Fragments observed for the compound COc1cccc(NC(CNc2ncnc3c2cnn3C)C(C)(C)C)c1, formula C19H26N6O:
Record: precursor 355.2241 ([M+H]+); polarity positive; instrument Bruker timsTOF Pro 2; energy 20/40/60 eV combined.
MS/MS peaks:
133.051 28
136.076 99
150.079 28
162.078 81
176.094 18
232.156 27
355.225 100
Ion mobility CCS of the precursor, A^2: 188.4
